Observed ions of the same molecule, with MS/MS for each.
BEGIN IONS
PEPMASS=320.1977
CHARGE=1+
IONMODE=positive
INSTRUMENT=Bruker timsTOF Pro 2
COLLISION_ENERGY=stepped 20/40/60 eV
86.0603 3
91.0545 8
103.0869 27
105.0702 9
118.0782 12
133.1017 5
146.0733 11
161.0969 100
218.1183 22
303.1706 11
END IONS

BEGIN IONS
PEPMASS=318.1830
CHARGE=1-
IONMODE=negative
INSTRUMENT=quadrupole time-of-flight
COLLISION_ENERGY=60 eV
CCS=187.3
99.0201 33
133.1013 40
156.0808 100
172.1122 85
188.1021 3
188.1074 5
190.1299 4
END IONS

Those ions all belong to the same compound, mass 319.1904 from 320.1977 as [M+H]+; 319.1903 from 318.1830 as [M-H]-.
FORMULA: C17H25N3O3
FRAGMENTS: from the [M+H]+ precursor, 303.1706 C17H23N2O3+, 218.1183 C13H16NO2+, 161.0969 C11H13O+, 118.0782 C9H10+, 103.0869 C4H11N2O+
NAME: 3-{2-[(4-tert-butylphenyl)formamido]acetamido}butanamide
SMILES: CC(CC(N)=O)NC(=O)CNC(=O)c1ccc(C(C)(C)C)cc1
